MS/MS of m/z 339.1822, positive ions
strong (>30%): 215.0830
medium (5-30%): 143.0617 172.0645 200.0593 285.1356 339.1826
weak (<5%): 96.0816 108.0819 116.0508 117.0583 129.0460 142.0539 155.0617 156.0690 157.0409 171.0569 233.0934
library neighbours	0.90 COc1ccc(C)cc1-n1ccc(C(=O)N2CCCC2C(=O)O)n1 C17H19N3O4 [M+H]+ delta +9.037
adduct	[M+H]+
formula	C19H22N4O2
precursor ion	C19H23N4O2+
smiles	COc1ccc(C)cc1-n1ccc(C(=O)N(CCC#N)CC2CC2)n1
instrument	Bruker timsTOF Pro 2
collision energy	stepped 20/40/60 eV
ccs	183.3
